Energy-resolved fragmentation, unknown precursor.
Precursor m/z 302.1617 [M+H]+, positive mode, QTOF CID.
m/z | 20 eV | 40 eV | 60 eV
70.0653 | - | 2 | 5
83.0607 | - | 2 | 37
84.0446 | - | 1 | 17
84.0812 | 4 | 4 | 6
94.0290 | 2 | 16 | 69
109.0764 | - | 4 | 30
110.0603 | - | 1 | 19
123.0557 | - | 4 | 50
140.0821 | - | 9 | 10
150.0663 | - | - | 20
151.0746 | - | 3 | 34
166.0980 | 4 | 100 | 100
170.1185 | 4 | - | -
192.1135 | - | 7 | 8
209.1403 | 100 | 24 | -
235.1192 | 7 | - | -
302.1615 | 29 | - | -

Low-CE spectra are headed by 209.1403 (C10H17N4O+); high-CE spectra are headed by 166.0980 (C8H12N3O+).
Give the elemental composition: C15H19N5O2. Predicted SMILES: COc1cc(C)nc(N2CCN(C(=O)c3ccc[nH]3)CC2)n1.
